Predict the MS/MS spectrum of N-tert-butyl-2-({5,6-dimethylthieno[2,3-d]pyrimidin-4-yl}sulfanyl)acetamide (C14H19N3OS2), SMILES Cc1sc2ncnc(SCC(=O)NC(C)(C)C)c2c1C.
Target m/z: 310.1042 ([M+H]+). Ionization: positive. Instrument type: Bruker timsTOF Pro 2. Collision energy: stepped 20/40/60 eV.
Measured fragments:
  237.0158 : 100
  163.0330 : 68
  209.0208 : 52
  239.0116 : 10
  136.0220 : 7
  211.0167 : 5
  168.9913 : 5
  310.1038 : 5
